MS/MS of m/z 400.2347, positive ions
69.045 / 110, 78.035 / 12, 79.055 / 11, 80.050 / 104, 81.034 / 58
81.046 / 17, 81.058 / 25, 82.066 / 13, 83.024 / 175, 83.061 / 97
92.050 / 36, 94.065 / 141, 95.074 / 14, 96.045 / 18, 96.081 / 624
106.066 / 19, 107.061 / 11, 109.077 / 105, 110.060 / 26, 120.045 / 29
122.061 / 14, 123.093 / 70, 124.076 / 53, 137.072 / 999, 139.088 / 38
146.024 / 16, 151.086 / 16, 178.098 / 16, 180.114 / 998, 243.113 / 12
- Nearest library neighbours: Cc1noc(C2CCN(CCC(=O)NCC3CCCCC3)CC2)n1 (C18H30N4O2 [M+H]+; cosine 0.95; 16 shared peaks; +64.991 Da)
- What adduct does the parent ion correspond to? [M+H]+
- Give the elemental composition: C21H29N5O3
- Which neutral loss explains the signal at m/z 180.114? C12H16N2O2
- Identify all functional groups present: amide; tertiary amine; benzene ring; piperidine
- Canonical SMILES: CCN(CC)C(=O)c1cccc(NC(=O)CN2CCC(c3nc(C)no3)CC2)c1
- What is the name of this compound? N,N-diethyl-3-{2-[4-(3-methyl-1,2,4-oxadiazol-5-yl)piperidin-1-yl]acetamido}benzamide
- Which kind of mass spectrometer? Bruker timsTOF Pro 2
- Energy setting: 60 eV
- CCS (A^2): 202.7
